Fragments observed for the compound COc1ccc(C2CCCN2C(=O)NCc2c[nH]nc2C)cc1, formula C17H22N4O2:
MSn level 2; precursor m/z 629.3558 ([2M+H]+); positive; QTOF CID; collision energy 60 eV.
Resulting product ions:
peak_list = [(70.065,93,"C4H8N+"),(83.060,37,"C4H7N2+"),(95.057,7),(95.060,9,"C5H7N2+"),(98.060,23,"C5H8NO+"),(113.072,6,"C5H9N2O+"),(121.064,7,"C8H9O+"),(125.071,100,"C6H9N2O+"),(135.043,14),(161.097,82,"C11H13O+"),(204.103,73,"C12H14NO2+")]
